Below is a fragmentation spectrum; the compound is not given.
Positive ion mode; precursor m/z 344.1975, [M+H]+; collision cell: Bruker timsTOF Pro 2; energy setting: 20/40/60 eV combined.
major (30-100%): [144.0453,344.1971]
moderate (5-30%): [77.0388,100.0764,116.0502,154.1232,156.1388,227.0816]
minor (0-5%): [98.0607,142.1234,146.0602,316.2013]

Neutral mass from [M+H]+: 344.1975 - 1.0073 = 343.1902 Da.
Considering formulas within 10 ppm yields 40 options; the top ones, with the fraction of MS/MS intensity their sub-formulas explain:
C19H25N3O3 +1.8 ppm, 100%
C15H21N9O +9.7 ppm, 100%
C24H25NO -9.9 ppm, 92%
On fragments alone C19H25N3O3 and C15H21N9O are a draw. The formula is C19H25N3O3 (+1.8 ppm, RDBE 9).
Going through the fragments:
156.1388 C9H18NO+, loss of C10H8N2O2
144.0453 C9H6NO+, loss of C10H20N2O2
116.0502 C8H6N+, loss of C11H20N2O3
100.0764 C5H10NO+, loss of C14H16N2O2; methylene-morpholinium
77.0388 C6H5+, loss of C13H21N3O3; phenyl
Fragment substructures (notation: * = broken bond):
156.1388 *CC1CN(CC(C)C)CCO1
144.0453 *c1cc(-c2ccccc2)no1
77.0388 *c1ccccc1
Match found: C19H25N3O3 / CC(C)CN1CCOC(CNC(=O)c2cc(-c3ccccc3)no2)C1
